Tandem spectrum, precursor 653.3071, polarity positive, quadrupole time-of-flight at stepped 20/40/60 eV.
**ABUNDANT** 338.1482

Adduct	[2M+Na]+
Formula	C17H21N3O3
